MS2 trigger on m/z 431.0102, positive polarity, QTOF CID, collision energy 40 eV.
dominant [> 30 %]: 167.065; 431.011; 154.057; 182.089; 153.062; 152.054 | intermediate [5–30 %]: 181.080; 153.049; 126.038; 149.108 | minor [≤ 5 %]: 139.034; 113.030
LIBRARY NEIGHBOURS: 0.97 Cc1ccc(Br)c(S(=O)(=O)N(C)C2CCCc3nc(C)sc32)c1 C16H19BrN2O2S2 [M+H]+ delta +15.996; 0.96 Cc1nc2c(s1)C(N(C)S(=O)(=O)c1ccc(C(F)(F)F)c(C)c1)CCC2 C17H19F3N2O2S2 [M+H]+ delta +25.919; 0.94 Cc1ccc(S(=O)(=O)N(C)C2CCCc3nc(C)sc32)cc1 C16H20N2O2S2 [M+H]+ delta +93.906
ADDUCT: [M+H]+
NEUTRAL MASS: 430.0020
FORMULA: C16H19BrN2O3S2
RDBE: 8
SMILES: COc1cc(S(=O)(=O)N(C)C2CCCc3nc(C)sc32)ccc1Br
NAME: 4-bromo-3-methoxy-N-methyl-N-(2-methyl-4,5,6,7-tetrahydro-1,3-benzothiazol-7-yl)benzene-1-sulfonamide
